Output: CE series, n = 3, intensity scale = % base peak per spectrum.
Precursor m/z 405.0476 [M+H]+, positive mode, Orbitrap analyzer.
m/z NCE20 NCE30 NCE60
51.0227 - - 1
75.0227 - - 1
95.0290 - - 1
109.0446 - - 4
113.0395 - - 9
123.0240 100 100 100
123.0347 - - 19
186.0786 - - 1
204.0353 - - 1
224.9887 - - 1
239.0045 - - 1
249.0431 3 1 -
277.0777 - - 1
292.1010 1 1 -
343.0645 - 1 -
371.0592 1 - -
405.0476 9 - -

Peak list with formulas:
123.0240 C7H4FO+
Formula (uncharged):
C19H14ClFN2O3S
Proposed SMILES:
COc1ccc(-n2ccnc(SCC(=O)c3ccc(F)cc3)c2=O)cc1Cl
